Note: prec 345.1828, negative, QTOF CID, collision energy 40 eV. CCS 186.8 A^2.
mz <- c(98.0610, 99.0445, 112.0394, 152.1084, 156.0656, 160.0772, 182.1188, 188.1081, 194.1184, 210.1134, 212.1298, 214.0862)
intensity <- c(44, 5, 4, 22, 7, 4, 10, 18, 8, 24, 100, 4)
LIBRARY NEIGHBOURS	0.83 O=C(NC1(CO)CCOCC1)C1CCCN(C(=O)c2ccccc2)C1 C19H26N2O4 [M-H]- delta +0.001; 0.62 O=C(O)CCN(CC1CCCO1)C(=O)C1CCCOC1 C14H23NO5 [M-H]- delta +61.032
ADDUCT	[M-H]-
FORMULA	C19H26N2O4
FRAGMENTS	212.1298 C11H18NO3-; 210.1134 C11H16NO3-; 194.1184 C11H16NO2-; 188.1081 C12H14NO-; 182.1188 C10H16NO2-; 156.0656 C7H10NO3-; 152.1084 C9H14NO-; 98.0610 C5H8NO-
SMILES	O=C(NC1(CO)CCOCC1)C1CCC(=O)N(Cc2ccccc2)C1
